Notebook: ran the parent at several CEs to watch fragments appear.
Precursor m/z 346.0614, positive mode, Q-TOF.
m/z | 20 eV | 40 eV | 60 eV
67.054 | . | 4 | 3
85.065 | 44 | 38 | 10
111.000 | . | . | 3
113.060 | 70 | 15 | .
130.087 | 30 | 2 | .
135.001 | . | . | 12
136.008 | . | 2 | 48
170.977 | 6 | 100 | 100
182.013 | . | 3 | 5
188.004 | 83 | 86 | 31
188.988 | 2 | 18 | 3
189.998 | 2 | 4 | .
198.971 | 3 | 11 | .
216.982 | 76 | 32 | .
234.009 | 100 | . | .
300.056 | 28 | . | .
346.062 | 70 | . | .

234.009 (C9H10Cl2NO2+) dominates at low energy and 170.977 (C8H5Cl2+) at high energy.
1. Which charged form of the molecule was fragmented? [M+H]+
2. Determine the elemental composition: C15H17Cl2NO4
3. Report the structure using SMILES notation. c1cc(C(C)(NC(=O)C2CCCOC2)C(=O)O)cc(Cl)c1Cl
